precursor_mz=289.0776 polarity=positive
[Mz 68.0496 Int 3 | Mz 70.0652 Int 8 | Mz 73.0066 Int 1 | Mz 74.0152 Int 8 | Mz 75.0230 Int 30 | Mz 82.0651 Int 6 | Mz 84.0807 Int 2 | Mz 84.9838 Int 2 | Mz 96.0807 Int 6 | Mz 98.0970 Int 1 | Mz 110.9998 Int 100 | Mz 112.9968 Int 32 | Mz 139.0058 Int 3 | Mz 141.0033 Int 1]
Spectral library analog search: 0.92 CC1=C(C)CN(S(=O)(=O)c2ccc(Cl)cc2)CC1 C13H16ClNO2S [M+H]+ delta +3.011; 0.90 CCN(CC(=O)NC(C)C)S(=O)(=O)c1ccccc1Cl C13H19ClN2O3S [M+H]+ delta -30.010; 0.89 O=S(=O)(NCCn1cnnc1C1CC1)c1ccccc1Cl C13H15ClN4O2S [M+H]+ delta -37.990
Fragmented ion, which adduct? [M+H]+
State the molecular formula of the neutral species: C12H17ClN2O2S
Putative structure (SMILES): CNCC1CCCN1S(=O)(=O)c1cccc(Cl)c1
Which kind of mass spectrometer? Bruker timsTOF Pro 2
CE: 60 eV
Collision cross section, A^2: 164.1
